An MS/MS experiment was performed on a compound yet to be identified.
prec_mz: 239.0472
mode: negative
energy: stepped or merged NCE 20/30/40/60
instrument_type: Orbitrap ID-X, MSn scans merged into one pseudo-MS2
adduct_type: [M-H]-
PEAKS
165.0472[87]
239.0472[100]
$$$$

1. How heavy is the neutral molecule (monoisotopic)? 240.0553
2. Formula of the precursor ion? C12H12ClO3-
3. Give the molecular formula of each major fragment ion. 165.0472 C10H10Cl-
4. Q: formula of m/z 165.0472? C10H10Cl-
5. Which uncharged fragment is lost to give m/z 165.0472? C2H2O3
6. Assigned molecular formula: C12H13ClO3
7. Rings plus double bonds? 6
8. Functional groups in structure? carboxylic acid, benzene ring, aryl chloride
9. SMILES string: O=C(O)C1(Cc2cccc(Cl)c2)CCOC1
10. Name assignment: 3-[(3-chlorophenyl)methyl]oxolane-3-carboxylic acid
